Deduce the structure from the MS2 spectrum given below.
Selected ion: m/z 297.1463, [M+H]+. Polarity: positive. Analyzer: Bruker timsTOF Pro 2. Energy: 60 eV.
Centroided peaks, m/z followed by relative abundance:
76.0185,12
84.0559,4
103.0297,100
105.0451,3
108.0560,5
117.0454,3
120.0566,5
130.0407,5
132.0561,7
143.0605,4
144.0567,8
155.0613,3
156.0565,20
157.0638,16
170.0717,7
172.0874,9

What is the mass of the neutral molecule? 296.1386
Formula, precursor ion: C15H17N6O+
Interpreted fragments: 156.0565 C9H6N3+, 103.0297 C6H3N2+, 76.0185 C5H2N+
State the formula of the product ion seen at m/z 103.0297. C6H3N2+
Which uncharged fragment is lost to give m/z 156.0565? C6H11N3O
Best-fit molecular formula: C15H16N6O
Number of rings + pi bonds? 11
Identify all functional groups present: amide; aniline nitrogen; nitrile; pyridine; pyrrolidine; pyrazole
SMILES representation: CC(=O)Nc1ccn(C2CCN(c3ccc(C#N)cn3)C2)n1
